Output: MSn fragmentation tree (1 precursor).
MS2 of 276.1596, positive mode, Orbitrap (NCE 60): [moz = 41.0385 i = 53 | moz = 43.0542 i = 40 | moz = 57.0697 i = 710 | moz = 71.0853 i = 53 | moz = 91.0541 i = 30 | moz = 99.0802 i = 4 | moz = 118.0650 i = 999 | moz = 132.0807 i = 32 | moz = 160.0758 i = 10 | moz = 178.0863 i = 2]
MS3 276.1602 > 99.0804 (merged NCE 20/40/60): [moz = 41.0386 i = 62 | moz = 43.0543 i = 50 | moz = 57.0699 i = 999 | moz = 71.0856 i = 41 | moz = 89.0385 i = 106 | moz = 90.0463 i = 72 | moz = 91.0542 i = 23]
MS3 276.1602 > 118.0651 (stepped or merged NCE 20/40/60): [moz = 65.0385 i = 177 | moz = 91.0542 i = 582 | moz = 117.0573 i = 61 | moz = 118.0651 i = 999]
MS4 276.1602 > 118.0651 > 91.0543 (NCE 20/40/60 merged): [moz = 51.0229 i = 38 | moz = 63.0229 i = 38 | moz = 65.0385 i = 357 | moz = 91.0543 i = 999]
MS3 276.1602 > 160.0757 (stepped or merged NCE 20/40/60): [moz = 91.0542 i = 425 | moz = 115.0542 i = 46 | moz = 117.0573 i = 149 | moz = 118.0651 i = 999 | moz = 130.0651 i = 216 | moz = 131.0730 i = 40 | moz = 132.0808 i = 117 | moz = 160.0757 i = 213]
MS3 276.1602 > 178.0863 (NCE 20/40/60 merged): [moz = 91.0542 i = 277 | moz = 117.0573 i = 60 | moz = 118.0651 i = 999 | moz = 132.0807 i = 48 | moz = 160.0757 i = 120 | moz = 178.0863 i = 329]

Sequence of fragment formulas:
C16H22NO3+ -(C10H11NO2)-> C6H11O+
C16H22NO3+ -(C8H14O3)-> C8H8N+ -(CHN)-> C7H7+
C16H22NO3+ -(C6H12O2)-> C10H10NO+
C16H22NO3+ -(C6H10O)-> C10H12NO2+
1. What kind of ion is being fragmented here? [M+H]+
2. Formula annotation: C16H21NO3
3. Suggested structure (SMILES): CC(C)(C)CC(=O)N1CC(CC(=O)O)c2ccccc21
